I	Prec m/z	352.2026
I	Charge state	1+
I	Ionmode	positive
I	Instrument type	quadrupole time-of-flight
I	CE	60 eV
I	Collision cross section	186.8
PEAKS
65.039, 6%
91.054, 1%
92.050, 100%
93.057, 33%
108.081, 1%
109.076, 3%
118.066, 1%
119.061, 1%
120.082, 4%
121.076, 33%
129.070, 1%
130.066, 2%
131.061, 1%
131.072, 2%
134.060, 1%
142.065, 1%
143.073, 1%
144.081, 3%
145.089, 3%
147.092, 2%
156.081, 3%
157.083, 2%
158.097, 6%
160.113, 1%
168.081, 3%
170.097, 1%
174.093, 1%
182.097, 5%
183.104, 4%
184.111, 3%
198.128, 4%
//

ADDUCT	[M+H]+
NEUTRAL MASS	351.1947
FORMULA	C21H25N3O2
RDBE	11
SMILES	Cc1cccc(C(C)C)c1NC(=O)C1CC(=O)N(Cc2ccccn2)C1
NAME	N-[2-methyl-6-(propan-2-yl)phenyl]-5-oxo-1-[(pyridin-2-yl)methyl]pyrrolidine-3-carboxamide
